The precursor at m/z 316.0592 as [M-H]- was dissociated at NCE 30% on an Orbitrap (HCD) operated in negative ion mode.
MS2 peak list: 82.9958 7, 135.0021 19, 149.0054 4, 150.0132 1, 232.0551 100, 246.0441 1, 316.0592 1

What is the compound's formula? C15H15N3OS2
Proposed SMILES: OC(CNc1nc2cnccc2s1)(c1cccs1)C1CC1
Name: 1-cyclopropyl-2-({[1,3]thiazolo[4,5-c]pyridin-2-yl}amino)-1-(thiophen-2-yl)ethan-1-ol
